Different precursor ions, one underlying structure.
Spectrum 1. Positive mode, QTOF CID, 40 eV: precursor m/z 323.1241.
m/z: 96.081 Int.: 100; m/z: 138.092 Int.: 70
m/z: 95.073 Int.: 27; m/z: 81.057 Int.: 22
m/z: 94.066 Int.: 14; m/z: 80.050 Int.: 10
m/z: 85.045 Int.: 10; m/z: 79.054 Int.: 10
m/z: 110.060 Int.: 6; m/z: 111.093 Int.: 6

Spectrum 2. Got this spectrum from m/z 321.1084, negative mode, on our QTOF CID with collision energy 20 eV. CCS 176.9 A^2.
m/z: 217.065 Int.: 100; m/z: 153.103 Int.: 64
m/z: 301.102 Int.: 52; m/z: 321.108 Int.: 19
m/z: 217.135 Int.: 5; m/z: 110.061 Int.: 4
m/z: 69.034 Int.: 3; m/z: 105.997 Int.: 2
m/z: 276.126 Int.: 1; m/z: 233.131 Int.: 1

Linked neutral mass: 322.1168 from 323.1241 as [M+H]+; 322.1157 from 321.1084 as [M-H]-
1. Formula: C13H20F2N2O3S
2. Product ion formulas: from the [M-H]- precursor, 301.102 C13H18FN2O3S-, 217.065 C8H13N2O3S-, 153.103 C8H13N2O-, 110.061 C6H8NO-
3. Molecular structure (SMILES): Cc1noc(C)c1CC(C)NS(=O)(=O)CC1CCC1(F)F
